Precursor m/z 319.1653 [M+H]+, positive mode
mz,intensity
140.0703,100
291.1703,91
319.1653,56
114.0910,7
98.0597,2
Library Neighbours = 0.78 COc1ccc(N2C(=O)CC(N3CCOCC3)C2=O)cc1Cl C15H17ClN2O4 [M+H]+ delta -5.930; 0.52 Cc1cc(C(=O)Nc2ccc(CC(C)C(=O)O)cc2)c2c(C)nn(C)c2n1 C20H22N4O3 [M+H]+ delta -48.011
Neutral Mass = 318.1580
Candidate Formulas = C17H22N2O4 (+0.2 ppm), C14H23FN2O5 (-3.4 ppm), C18H23FN2S (+4.5 ppm), C15H27O5P (-5.0 ppm); 18 CHNOPSFCl formulas within 5 ppm
Formula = C17H22N2O4
Fragments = 291.1703 C16H23N2O3+; 140.0703 C7H10NO2+; 114.0910 C6H12NO+
Rdbe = 8
Smiles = CCCOc1ccccc1N1C(=O)CC(N2CCOCC2)C1=O
Instrument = Orbitrap ID-X
Collision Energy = NCE 20
